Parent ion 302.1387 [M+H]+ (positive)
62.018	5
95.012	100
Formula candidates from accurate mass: C17H19NO4 (+0.1 ppm), C10H19N7O2S (-2.2 ppm), C10H25ClN3O3P (-2.6 ppm), C12H22F3NO2S (-3.0 ppm), C11H20N5O3P (+3.5 ppm); 16 CHNOPSFCl formulas within 5 ppm. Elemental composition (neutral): C17H19NO4. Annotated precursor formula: C17H20NO4+. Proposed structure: CCc1cccc(CC)c1NC(=O)COC(=O)c1ccco1. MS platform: Orbitrap ID-X. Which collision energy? NCE 60.
